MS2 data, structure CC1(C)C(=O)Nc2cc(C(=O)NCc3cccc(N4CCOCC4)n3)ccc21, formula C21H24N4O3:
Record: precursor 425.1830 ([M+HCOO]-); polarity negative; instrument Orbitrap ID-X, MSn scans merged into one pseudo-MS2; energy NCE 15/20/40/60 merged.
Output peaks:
41.9983(7)[CNO-] 44.9977(10) 94.0297(3) 121.0406(3) 144.0454(5)[C9H6NO-] 145.0531(6)[C9H7NO-] 149.0354(4) 159.0688(5)[C10H9NO-] 160.0764(6)[C10H10NO-] 187.0508(3)[C10H7N2O2-] 310.1194(15)[C17H16N3O3-] 335.1511(4)[C19H19N4O2-] 363.1459(7)[C20H19N4O3-] 364.1538(13) 379.1775(100)[C21H23N4O3-]
